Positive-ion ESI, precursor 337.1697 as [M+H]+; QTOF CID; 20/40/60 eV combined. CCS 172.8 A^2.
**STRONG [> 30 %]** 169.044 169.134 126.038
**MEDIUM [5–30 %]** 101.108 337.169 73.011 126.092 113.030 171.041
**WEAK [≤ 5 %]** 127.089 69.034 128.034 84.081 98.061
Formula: C16H24N4O2S
Smiles: Cc1cnc(CCNC(=O)N2CCCN(C(=O)C3CC3)CC2)s1
Name: 4-cyclopropanecarbonyl-N-[2-(5-methyl-1,3-thiazol-2-yl)ethyl]-1,4-diazepane-1-carboxamide
